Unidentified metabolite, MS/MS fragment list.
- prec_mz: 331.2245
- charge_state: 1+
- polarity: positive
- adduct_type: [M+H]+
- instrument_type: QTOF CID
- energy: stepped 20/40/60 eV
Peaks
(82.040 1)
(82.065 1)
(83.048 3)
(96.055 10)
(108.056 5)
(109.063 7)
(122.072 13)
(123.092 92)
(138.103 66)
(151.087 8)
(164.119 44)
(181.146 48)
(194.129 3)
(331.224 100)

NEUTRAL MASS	330.2168
FRAGMENTS	181.146 C9H17N4+, 138.103 C7H12N3+, 123.092 C7H11N2+
FORMULA	C17H26N6O
RDBE	8
GROUPS	amide, pyrazole
SMILES	Cc1nn(C)c(C)c1CC(=O)NC(C)c1nnc2n1CCCCC2
NAME	N-(1-{5H,6H,7H,8H,9H-[1,2,4]triazolo[4,3-a]azepin-3-yl}ethyl)-2-(1,3,5-trimethyl-1H-pyrazol-4-yl)acetamide
